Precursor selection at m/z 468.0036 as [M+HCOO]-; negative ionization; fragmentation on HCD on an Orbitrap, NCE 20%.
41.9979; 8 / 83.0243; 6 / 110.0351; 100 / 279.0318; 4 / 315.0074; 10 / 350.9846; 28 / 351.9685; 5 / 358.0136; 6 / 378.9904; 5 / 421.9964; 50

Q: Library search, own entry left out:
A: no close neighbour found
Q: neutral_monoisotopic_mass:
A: 423.0057
Q: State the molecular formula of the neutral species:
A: C17H12Cl3N5O2
Q: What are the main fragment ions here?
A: 421.9964 C17H11Cl3N5O2-; 351.9685 C17H4Cl2N3O2-; 350.9846 C17H5Cl2N4O-; 41.9979 CNO-
Q: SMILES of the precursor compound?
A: NC(=O)c1nnn(Cc2cc(Cl)c(C(=O)c3ccc(Cl)cc3)c(Cl)c2)c1N
Q: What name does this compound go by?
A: Carboxyamidotriazole
